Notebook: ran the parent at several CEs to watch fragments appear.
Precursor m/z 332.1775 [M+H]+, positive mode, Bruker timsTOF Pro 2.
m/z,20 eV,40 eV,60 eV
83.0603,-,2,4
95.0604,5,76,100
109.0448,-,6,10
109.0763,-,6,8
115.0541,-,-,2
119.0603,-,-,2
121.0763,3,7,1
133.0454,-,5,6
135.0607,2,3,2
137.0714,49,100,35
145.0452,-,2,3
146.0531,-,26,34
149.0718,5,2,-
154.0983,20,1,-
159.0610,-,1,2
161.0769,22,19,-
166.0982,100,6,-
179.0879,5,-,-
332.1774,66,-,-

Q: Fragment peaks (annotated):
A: 161.0769 C11H10F+; 146.0531 C10H7F+; 137.0714 C7H9N2O+; 109.0448 C7H6F+; 95.0604 C5H7N2+
Q: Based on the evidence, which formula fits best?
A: C18H22FN3O2
Q: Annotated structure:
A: C1CC(CNC(=O)CCc2ccnn2C)C(c2ccc(F)cc2)O1
